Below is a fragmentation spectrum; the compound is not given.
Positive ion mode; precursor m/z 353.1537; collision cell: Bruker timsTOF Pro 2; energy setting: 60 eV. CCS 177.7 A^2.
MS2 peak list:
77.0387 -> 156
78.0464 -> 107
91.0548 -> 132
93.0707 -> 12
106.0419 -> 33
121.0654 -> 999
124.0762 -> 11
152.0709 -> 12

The [M+H]+ assignment implies a neutral mass of 353.1537 - 1.0073 = 352.1464 Da.
Formula: C17H24N2O4S, +2.1 ppm, RDBE 7 (one of 69 candidates at 10 ppm).
Major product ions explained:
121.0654 C8H9O+, loss of C9H16N2O3S; methoxybenzyl
106.0419 C7H6O+, loss of C10H19N2O3S
91.0548 C7H7+, loss of C10H18N2O4S; benzyl/tropylium
78.0464 C6H6+, loss of C11H19N2O4S
77.0387 C6H5+, loss of C11H20N2O4S; phenyl
Fragment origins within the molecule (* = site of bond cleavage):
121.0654 *Cc1ccc(OC)cc1
106.0419 *c1ccc(OC)cc1
91.0548 *Cc1ccc(*)cc1
78.0464 *c1ccc(*)cc1
Annotation: COc1ccc(CN2CC(C(=O)NC(C)CS(C)=O)CC2=O)cc1, C17H24N2O4S
The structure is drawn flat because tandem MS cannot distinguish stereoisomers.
